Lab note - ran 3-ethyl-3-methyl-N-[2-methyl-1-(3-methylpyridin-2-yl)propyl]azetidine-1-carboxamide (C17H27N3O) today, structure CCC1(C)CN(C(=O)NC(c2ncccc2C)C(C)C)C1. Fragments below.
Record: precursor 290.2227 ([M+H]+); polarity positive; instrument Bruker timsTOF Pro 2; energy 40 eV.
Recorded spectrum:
mz,intensity,formula
100.112,24,C6H14N+
106.066,68,C7H8N+
107.073,72,C7H9N+
118.065,30,
133.089,35,C9H11N+
148.064,22,C8H8N2O+
148.113,999,C10H14N+
191.119,85,C11H15N2O+
